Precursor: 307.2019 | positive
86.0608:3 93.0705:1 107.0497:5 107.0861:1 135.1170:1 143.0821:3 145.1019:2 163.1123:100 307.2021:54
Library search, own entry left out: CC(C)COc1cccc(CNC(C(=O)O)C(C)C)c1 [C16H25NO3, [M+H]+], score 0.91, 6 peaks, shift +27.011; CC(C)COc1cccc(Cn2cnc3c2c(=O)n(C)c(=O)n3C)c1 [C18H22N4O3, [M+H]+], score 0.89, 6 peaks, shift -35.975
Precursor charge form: [M+H]+
What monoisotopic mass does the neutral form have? 306.1943
Formula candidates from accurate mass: C17H26N2O3 (+0.9 ppm), C14H27FN2O4 (-2.8 ppm), C10H23FN8O2 (+6.0 ppm); 14 CHNOPSFCl formulas within 10 ppm
What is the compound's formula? C17H26N2O3
Main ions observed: 163.1123 C11H15O+; 107.0497 C7H7O+
In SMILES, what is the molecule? CNC(=O)C1CN(Cc2cccc(OCC(C)C)c2)CCO1
Which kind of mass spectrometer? Bruker timsTOF Pro 2
Which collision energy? 20 eV
Collision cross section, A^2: 184.8
